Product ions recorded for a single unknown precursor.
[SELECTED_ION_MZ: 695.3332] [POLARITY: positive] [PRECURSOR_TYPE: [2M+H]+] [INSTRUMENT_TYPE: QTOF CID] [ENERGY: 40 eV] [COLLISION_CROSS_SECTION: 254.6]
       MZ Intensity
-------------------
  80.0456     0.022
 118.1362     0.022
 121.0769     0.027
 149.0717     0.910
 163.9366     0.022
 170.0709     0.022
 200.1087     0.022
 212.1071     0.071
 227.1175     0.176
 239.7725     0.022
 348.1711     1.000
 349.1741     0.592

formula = C21H21N3O2
smiles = COc1ccc2[nH]cc(C3=CCN(C(=O)c4ccc(C)nc4)CC3)c2c1
